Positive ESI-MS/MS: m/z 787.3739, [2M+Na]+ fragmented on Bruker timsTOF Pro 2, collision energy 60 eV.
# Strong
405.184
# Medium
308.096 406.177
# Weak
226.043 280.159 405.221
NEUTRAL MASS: 382.1940
PRECURSOR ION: C40H52N12NaS2+
FRAGMENTS: 405.184 C20H26N6NaS+; 308.096 C16H14N5S+; 226.043 C12H8N3S+
FORMULA: C20H26N6S
RDBE: 11
GROUPS: tertiary amine; thioether; benzene ring; piperidine; imidazole
SMILES: C(Sc1nnc(CN2CCCCC2)n1Cc1ccccc1)c1nccn1C
